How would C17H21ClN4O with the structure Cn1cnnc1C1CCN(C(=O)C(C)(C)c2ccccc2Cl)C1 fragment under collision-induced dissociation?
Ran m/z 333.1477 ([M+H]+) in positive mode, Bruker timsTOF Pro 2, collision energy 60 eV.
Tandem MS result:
| m/z | rel. int. | ion |
|---|---|---|
| 89.0398 | 5 |  |
| 99.0005 | 2 |  |
| 110.0720 | 4 | C5H8N3+ |
| 115.0550 | 2 | C9H7+ |
| 124.0879 | 19 | C6H10N3+ |
| 125.0161 | 100 | C7H6Cl+ |
Ion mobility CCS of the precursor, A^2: 171.9
